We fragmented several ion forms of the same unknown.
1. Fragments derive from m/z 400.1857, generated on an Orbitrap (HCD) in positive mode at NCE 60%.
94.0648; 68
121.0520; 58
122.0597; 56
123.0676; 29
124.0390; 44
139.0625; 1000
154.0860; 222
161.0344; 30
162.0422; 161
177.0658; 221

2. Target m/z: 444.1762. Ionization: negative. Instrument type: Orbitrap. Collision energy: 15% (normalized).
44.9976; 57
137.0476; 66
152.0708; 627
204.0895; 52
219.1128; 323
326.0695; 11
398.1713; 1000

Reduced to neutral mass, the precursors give 399.1784 from 400.1857 as [M+H]+; 399.1780 from 444.1762 as [M+HCOO]-.
Best-fit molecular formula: C21H25N3O5. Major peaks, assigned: from the [M+HCOO]- precursor, 398.1713 C21H24N3O5-, 219.1128 C12H15N2O2-, 152.0708 C8H10NO2-, 137.0476 C7H7NO2-. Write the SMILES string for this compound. COc1cccc(NC(=O)Nc2ccc3c(c2)N(C)C(=O)C(C)(C)CO3)c1OC.
